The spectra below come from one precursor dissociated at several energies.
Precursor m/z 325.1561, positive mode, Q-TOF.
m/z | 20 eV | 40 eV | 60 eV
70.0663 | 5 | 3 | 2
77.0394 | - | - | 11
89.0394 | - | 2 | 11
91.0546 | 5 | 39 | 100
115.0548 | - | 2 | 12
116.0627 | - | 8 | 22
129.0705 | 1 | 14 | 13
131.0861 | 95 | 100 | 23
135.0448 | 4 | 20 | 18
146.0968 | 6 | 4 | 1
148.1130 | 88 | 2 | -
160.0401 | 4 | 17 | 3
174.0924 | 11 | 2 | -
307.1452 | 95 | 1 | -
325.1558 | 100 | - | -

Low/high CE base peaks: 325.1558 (C19H21N2O3+) / 91.0546 (C7H7+).
1. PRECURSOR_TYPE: [M+H]+
2. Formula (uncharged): C19H20N2O3
3. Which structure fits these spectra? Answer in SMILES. O=C(NCc1cccc(C(=O)O)c1)NCC1CC1c1ccccc1
